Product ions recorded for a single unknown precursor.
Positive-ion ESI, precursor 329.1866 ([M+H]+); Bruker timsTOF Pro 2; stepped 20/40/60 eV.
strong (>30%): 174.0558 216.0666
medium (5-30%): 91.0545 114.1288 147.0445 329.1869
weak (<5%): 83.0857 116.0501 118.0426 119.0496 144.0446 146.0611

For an [M+H]+ ion, the uncharged species has mass 329.1866 - 1.0073 = 328.1793 Da.
Entry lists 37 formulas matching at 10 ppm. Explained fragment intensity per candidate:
C12H24N8OS -0.2 ppm, 98%
C10H26FN6O3P +1.6 ppm, 85%
C19H24N2O3 +1.9 ppm, 99%
C9H22F2N8O3 +3.1 ppm, 85%
C14H25ClN6O +4.5 ppm, 97%
Candidate C19H24N2O3 preferred (+1.9 ppm, RDBE 9); candidates such as C12H24N8OS achieve the same coverage only with more heteroatom kinds.
Peak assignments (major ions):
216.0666 C12H10NO3+, loss of C7H15N
174.0558 C10H8NO2+, loss of C9H17NO
147.0445 C9H7O2+, loss of C10H18N2O
119.0496 C8H7O+, loss of C11H18N2O2
114.1288 C7H16N+, loss of C12H9NO3
91.0545 C7H7+, loss of C12H18N2O3
Which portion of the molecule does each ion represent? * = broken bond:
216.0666 *C(=O)CCN1C(=O)c2ccc(C)cc2C1=O
174.0558 *CN1C(=O)c2ccc(C)cc2C1=O
147.0445 *C(=O)c1ccc(C)cc1C(*)=O
114.1288 *N(C)CC1CCCC1
Final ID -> c12cc(C)ccc1C(=O)N(CCC(=O)N(C)CC1CCCC1)C2=O | C19H24N2O3
